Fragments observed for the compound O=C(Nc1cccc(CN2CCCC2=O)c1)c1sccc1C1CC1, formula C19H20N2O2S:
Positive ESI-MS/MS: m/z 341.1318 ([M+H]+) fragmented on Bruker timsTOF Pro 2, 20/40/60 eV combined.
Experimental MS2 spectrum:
# M/Z	Rel. Int.	ion
77.039	15	C6H5+
79.054	16	C6H7+
91.054	23	C7H7+
97.011	16	C5H5S+
123.027	100	C7H7S+
125.042	15	C7H9S+
132.045	52	C8H6NO+
151.022	16	C8H7OS+
172.076	19	C11H10NO+
217.098	37	C12H13N2O2+
256.079	90	C15H14NOS+
341.132	51	C19H21N2O2S+
Ion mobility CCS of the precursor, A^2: 178.6
